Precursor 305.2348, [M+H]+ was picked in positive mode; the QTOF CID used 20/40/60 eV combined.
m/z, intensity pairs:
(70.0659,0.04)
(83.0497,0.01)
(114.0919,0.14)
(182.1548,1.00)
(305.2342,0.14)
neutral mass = 304.2263
precursor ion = C17H29N4O+
fragments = 182.1548 C11H20NO+; 114.0919 C6H12NO+; 70.0659 C4H8N+
formula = C17H28N4O
rdbe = 6
groups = tertiary amine
smiles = Cn1c(CN(CC2CCCO2)C2CCCC2)nnc1C1CC1
